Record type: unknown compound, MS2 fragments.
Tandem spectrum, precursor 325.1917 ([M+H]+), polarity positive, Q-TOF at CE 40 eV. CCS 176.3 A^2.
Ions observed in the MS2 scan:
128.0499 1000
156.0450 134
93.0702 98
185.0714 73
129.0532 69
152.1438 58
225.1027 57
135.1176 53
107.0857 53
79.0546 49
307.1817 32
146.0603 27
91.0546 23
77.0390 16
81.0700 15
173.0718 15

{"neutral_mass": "324.1838", "precursor_ion": "C20H25N2O2+", "fragments": "185.0714 C11H9N2O+, 156.0450 C10H6NO+, 152.1438 C10H18N+, 128.0499 C9H6N+, 93.0702 C7H9+", "formula": "C20H24N2O2", "rdbe": "10", "groups": "amide; alcohol; benzene ring; pyridine; pyrrolidine", "smiles": "O=C(c1nccc2ccccc12)N1CCCC1C1CCCCC1O"}
